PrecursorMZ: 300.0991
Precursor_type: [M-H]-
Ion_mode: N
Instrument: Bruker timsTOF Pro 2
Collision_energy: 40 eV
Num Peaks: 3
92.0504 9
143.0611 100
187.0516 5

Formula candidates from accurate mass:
C15H15N3O4 (+0.4 ppm), C13H17F2N3OS (+1.1 ppm), C12H19ClF3NO2 (+2.4 ppm), C13H20FN3S2 (-6.3 ppm), C14H18F2NO2P (+6.8 ppm); 38 CHNOPSFCl formulas within 10 ppm
Empirical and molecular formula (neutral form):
C15H15N3O4
Candidate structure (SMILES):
O=C(O)C1COCCN1C(=O)c1ccn(-c2ccccc2)n1
